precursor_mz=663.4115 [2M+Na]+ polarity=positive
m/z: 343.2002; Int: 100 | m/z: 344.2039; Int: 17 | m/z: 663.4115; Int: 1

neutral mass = 320.2100
formula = C18H28N2O3
precursor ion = C36H56N4NaO6+
fragments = 343.2002 C18H28N2NaO3+
instrument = Bruker timsTOF Pro 2
collision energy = 20/40/60 eV combined
ccs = 257.8
